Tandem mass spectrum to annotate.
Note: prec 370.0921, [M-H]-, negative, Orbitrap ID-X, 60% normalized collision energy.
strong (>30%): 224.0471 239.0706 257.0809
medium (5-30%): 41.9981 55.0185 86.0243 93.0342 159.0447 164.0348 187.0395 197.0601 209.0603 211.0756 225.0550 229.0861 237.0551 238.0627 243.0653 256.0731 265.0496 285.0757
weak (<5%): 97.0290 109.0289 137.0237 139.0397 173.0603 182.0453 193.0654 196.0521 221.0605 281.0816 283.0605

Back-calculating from [M-H]-, 370.0921 + 1.0073 yields a neutral mass of 371.0994 Da.
Mass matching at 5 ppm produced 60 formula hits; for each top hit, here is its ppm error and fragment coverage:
C13H18N5O6P -0.3 ppm, 100%
C11H20F2N5O3PS +0.3 ppm, 100%
C10H16F3N7O3S +1.7 ppm, 100%
C19H17NO7 -3.0 ppm, 100%
Rather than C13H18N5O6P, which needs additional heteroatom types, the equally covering C19H17NO7 is selected (-3.0 ppm, RDBE 12).
Subformula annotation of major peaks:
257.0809 C15H13O4-, loss of C4H3NO3
243.0653 C14H11O4-, loss of C5H5NO3
239.0706 C15H11O3-, loss of C4H5NO4
238.0627 C15H10O3-, loss of C4H6NO4
229.0861 C14H13O3-, loss of C5H3NO4
224.0471 C14H8O3-, loss of C5H8NO4
211.0756 C14H11O2-, loss of C5H5NO5
159.0447 C10H7O2-, loss of C9H9NO5
86.0243 C3H4NO2-, loss of C16H12O5
Each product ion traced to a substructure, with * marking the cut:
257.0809 *CC1CC2Cc3cccc(O)c3C(O)=C2C(=O)C1(*)O
243.0653 *C1CC2Cc3cccc(O)c3C(O)=C2C(=O)C1(*)O
159.0447 *C1=C(O)c2c(O)cccc2CC1*
86.0243 *C(O)=C(*)C(N)=O
What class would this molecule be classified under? Phenylpropanoids and polyketides > Tetracyclines
Hit: Incyclinide, C19H17NO7, C1(=O)C2=C(O)c3c(O)cccc3CC2CC2CC(=O)C(C(N)=O)=C(O)C12O
